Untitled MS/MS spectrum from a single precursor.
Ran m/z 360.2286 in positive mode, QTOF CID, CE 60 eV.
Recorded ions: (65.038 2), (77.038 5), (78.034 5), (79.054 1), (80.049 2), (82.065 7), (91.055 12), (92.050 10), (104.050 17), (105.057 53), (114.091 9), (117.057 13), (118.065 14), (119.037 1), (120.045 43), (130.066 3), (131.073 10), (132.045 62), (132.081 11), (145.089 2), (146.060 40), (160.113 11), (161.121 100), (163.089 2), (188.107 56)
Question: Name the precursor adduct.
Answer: [M+H]+
Question: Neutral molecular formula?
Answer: C20H29N3O3
Question: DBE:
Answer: 8
Question: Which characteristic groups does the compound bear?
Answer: amide, methoxy, aniline nitrogen, benzene ring, piperidine, pyrrolidine
Question: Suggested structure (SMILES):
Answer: CNC(=O)C1(COC)CCCN1C(=O)c1ccc(N2CCCCC2)cc1
